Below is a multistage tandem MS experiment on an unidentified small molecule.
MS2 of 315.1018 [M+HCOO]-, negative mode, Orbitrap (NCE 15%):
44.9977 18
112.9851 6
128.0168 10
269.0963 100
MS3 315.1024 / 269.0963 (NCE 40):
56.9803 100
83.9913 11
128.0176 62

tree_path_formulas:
C13H19N2O5S-, minus CH2O2 gives C12H17N2O3S-
{"formula": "C12H18N2O3S", "smiles": "CC(O)c1ncc(C(=O)NC2(C)CCOCC2)s1"}
